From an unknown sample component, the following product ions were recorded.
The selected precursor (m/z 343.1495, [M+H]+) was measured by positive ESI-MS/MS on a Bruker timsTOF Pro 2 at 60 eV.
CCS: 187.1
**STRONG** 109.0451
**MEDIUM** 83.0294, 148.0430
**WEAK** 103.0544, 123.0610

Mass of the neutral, [M+H]+ basis: 343.1495 - 1.0073 = 342.1422 Da
Taking C16H23FN2O3S from the 62 candidates at 10 ppm (+2.6 ppm error, RDBE 6).
Observed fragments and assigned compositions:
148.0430 C5H10NO2S+, loss of C11H14FNO
109.0451 C7H6F+, loss of C9H18N2O3S; fluorobenzyl
Parts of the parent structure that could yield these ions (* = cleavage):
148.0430 *CN1CCS(=O)(=O)CC1
109.0451 *C(*)c1ccc(F)cc1
The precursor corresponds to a C16H23FN2O3S species with structure CC(C)C(NC(=O)CN1CCS(=O)(=O)CC1)c1ccc(F)cc1.
